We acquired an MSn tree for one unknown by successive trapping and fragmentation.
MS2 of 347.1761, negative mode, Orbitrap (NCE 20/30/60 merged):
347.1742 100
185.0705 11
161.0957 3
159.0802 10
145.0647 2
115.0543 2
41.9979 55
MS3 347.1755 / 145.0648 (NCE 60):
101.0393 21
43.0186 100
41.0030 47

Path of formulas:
C22H23N2O2-, minus C12H14N2O gives C10H9O-
Question: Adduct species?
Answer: [M-H]-
Question: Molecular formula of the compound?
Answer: C22H24N2O2
Question: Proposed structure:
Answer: O=C(NCCc1c[nH]c2ccccc12)C1(c2ccccc2)CCOCC1
